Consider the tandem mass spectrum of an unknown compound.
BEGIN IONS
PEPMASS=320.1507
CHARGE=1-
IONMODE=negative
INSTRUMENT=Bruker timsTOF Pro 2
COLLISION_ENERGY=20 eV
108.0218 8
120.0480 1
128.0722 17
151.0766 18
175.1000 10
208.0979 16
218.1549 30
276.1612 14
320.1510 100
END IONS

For [M-H]- the neutral molecule weighs 320.1507 + 1.0073 = 321.1580.
Exam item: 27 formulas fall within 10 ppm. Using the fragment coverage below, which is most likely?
C17H23NO5 +1.1 ppm, 90%
C15H25F2NO2S +1.8 ppm, 90%
C11H24N5O4P +4.3 ppm, 87%
Equal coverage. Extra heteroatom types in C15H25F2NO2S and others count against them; C17H23NO5 stands (+1.1 ppm, RDBE 7).
Given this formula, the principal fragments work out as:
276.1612 C16H22NO3-, loss of carbon dioxide (CO2)
218.1549 C14H20NO-, loss of C3H2O4
208.0979 C11H14NO3-, loss of C6H8O2
175.1000 C11H13NO-, loss of C6H9O4
151.0766 C9H11O2-, loss of C8H11NO3
128.0722 C6H10NO2-, loss of C11H12O3
108.0218 C6H4O2-, loss of C11H18NO3
Structure: C(CC)Oc1ccc(OCC(=O)N2CCCC(C(=O)O)C2)cc1 (C17H23NO5).
